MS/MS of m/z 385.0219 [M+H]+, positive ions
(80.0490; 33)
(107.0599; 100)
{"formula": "C15H17BrN2O3S", "fragments": "107.0599 C6H7N2+, 80.0490 C5H6N+", "smiles": "CCCOc1cc(S(=O)(=O)NCc2ccncc2)ccc1Br", "instrument": "Orbitrap ID-X", "collision_energy": "60% (normalized)"}
